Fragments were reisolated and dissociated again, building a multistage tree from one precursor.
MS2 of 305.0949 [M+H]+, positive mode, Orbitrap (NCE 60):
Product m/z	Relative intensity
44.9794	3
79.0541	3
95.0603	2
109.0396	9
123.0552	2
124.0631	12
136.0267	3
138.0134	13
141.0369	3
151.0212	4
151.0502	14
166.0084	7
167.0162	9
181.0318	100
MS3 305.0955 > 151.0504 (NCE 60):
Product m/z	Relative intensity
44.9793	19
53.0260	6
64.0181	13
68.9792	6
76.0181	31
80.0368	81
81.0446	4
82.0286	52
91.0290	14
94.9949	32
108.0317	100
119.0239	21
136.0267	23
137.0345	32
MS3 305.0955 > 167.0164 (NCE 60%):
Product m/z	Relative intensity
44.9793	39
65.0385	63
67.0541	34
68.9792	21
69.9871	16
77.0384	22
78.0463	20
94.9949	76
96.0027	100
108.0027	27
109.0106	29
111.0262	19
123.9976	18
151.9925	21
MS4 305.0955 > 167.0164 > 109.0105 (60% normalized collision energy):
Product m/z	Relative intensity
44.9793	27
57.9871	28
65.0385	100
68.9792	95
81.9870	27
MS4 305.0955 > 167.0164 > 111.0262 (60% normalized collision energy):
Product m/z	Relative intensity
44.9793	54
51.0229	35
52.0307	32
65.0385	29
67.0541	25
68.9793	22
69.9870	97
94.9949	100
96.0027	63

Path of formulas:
C15H17N2O3S+ -(C8H10OS)-> C7H7N2O2+
C15H17N2O3S+ -(C7H10N2O)-> C8H7O2S+ -(C2H2O2)-> C6H5S+
C15H17N2O3S+ -(C7H10N2O)-> C8H7O2S+ -(C2O2)-> C6H7S+
1. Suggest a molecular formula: C15H16N2O3S
2. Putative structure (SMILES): COc1ccc(NC(=O)c2ccc(SC)cc2OC)cn1
3. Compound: 2-methoxy-N-(6-methoxy-3-pyridinyl)-4-(methylsulfanyl)benzamide
